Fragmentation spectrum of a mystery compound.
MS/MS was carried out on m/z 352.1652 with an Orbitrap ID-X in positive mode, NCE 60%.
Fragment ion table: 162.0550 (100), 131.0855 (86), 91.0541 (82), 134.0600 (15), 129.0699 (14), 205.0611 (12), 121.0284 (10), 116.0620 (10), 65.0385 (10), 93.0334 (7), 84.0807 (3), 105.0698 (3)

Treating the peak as [M+H]+ leaves a neutral of 352.1652 - 1.0073 = 351.1579 Da.
Of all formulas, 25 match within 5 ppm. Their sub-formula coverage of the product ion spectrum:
C20H21N3O3 -1.0 ppm, 100%
C14H22N7O2P +1.9 ppm, 97%
C13H18FN9O2 +3.3 ppm, 97%
C17H22FN3O4 -4.3 ppm, 100%
Candidate C20H21N3O3 preferred (-1.0 ppm, RDBE 12); candidates such as C17H22FN3O4 achieve the same coverage only with more heteroatom kinds.
Which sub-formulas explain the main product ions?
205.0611 C10H9N2O3+, loss of C10H13N
162.0550 C9H8NO2+, loss of C11H14N2O
134.0600 C8H8NO+, loss of C12H14N2O2
131.0855 C10H11+, loss of C10H11N3O3
129.0699 C10H9+, loss of C10H13N3O3
116.0620 C9H8+, loss of C11H14N3O3
91.0541 C7H7+, loss of C13H15N3O3; benzyl/tropylium
Candidate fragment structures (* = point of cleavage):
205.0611 *C(=O)NCc1ccc2oc(=O)n(C)c2c1
162.0550 *Cc1ccc2oc(=O)n(C)c2c1
131.0855 *CC1CC1c1ccccc1
129.0699 *CC1CC1c1ccccc1
Answer: C20H21N3O3, Cn1c(=O)oc2ccc(CNC(=O)NCC3CC3c3ccccc3)cc21
